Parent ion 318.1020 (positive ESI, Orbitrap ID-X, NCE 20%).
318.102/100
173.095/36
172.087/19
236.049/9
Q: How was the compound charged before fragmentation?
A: [M+H]+
Q: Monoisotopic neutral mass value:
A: 317.0946
Q: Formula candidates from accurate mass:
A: C14H15N5O2S (+0.2 ppm), C14H12F5N3 (-1.3 ppm), C13H17ClFN3O3 (+1.5 ppm), C11H13F2N5O4 (+3.7 ppm); 28 CHNOPSFCl formulas within 5 ppm
Q: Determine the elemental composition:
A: C14H15N5O2S
Q: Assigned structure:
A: Cc1cc(NS(=O)(=O)c2cnn(C)c2)n(-c2ccccc2)n1
